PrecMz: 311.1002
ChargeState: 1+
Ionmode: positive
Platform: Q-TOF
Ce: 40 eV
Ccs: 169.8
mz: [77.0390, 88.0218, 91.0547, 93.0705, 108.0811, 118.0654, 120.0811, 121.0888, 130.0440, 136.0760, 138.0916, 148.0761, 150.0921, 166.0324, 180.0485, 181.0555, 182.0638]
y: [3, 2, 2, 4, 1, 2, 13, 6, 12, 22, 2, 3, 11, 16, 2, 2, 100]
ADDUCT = [M+H]+
FORMULA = C13H18N4OS2
PRECURSOR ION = C13H19N4OS2+
FRAGMENTS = 182.0638 C9H12NOS+; 166.0324 C8H8NOS+; 150.0921 C9H12NO+; 148.0761 C9H10NO+; 136.0760 C8H10NO+; 130.0440 C4H8N3S+; 121.0888 C8H11N+; 120.0811 C8H10N+
SMILES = COc1c(C)cnc(CSc2nnc(N(C)C)s2)c1C
